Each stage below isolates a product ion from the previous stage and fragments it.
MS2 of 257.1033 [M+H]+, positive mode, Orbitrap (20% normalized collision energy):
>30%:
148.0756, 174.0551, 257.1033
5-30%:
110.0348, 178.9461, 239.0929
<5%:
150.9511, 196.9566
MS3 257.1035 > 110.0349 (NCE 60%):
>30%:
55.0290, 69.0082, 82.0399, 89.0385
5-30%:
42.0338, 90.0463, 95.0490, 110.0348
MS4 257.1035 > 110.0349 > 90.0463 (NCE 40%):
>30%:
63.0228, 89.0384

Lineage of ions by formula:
C13H13N4O2+ -(C9H9NO)-> C4H4N3O+
formula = C13H12N4O2
smiles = O=C1CCc2cc(C(=O)Nc3ccn[nH]3)ccc2N1
